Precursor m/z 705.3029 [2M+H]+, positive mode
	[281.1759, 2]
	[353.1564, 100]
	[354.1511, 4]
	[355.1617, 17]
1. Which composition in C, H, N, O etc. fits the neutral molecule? C14H28N2O4S2
2. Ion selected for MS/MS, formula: C28H57N4O8S4+
3. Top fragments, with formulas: 353.1564 C14H29N2O4S2+
4. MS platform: Bruker timsTOF Pro 2
5. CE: 20 eV
6. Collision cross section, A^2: 252.3
